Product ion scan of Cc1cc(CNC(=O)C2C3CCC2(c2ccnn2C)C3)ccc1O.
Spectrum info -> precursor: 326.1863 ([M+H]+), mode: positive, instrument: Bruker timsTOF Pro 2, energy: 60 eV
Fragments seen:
BIG PEAKS | 121.066 [C8H9O+]
MID-SIZE PEAKS | 77.039 [C6H5+], 91.055 [C7H7+], 103.055 [C8H7+]
SMALL PEAKS | 79.055 [C6H7+], 95.061 [C5H7N2+], 107.061 [C6H7N2+], 131.061 [C8H7N2+], 145.077 [C9H9N2+], 146.084 [C9H10N2+], 159.092 [C10H11N2+]
Ion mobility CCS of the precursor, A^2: 187.1
